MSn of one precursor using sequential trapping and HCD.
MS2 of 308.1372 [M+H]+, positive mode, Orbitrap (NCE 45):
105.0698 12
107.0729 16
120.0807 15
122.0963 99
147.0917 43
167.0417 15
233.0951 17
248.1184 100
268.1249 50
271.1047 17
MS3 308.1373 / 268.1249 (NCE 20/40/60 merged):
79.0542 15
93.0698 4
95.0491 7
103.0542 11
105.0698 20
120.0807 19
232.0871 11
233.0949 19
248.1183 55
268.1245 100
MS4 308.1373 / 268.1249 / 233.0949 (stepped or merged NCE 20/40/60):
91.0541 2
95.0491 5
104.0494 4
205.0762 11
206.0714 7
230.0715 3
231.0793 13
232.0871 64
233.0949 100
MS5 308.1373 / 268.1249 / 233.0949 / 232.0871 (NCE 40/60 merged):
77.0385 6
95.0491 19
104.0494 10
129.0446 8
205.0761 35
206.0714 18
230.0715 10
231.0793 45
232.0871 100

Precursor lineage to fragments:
C16H17F3N3+, minus F2H2 gives C16H15FN3+, minus CH4F gives C15H11N3+, minus H gives C15H10N3+
formula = C16H16F3N3
smiles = Cc1cc(C)cc(NC(N)=Nc2ccccc2C(F)(F)F)c1
name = 1A-116
